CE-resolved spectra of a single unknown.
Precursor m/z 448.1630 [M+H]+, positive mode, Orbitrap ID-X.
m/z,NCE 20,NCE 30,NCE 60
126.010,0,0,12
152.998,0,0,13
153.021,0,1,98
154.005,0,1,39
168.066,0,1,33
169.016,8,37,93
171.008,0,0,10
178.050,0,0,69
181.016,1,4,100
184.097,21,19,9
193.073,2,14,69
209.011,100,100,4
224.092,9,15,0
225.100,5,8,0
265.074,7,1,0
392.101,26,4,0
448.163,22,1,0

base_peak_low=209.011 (C9H6ClN2O2+); base_peak_high=181.016 (C8H6ClN2O+)
Major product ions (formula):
392.101 C18H19ClN3O5+; 224.092 C11H14NO4+; 209.011 C9H6ClN2O2+; 184.097 C9H14NO3+; 181.016 C8H6ClN2O+; 178.050 C9H8NO3+; 169.016 C7H6ClN2O+; 168.066 C8H10NO3+
Molecular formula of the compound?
C22H26ClN3O5
2D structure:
COc1cc(NC(=O)Cn2c3ccc(Cl)cc3c(=O)n2C(C)(C)C)cc(OC)c1OC
